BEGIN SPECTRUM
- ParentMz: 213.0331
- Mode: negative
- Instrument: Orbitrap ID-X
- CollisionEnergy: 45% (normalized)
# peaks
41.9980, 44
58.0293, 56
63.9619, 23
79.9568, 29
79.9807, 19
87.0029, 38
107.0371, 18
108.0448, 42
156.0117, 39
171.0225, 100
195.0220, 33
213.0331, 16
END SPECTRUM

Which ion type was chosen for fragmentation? [M-H]-
Which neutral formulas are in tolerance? C11H6F4 (-0.9 ppm), C7H12ClFO4 (-2.0 ppm), C10H11ClO3 (+3.3 ppm), C8H10N2O3S (-3.9 ppm), C9H11O4P (+4.1 ppm); 10 CHNOPSFCl formulas within 5 ppm
From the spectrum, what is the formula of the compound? C8H10N2O3S
Which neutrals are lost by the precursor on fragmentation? H2O (water) to 195.0220, C2H2O (ketene) to 171.0225
Which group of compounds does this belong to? Benzene and substituted derivatives / Benzenesulfonamides
Tentative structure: CC(=O)NS(=O)(=O)c1ccc(N)cc1
Name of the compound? sulfacetamide
